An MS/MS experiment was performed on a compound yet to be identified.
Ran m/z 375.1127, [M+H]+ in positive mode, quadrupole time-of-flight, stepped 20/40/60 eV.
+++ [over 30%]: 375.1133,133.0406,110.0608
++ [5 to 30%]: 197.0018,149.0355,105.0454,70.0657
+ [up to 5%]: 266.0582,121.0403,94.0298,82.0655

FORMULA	C17H18N4O4S
SMILES	c1ccnc(C)c1OC1CCN(S(=O)(=O)c2ccc3[nH]c(=O)[nH]c3c2)C1
